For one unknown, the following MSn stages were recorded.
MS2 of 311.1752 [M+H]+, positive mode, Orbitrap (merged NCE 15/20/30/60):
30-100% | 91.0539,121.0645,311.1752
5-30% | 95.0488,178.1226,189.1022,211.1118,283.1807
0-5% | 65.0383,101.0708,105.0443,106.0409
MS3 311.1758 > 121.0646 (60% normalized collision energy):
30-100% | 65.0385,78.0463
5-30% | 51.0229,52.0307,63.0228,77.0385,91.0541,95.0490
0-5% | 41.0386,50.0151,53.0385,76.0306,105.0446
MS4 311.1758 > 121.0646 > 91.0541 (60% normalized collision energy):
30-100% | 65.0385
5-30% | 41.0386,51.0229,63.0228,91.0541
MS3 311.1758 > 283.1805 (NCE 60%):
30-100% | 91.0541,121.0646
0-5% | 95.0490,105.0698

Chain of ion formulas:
C19H23N2O2+ -(C11H14N2O)-> C8H9O+ -(CH2O)-> C7H7+
C19H23N2O2+ -(CO)-> C18H23N2O+
formula: C19H22N2O2
smiles: COc1cccc(CN2CCN(Cc3ccccc3)C(=O)C2)c1
name: 1-Benzyl-4-[(3-methoxyphenyl)methyl]piperazin-2-one
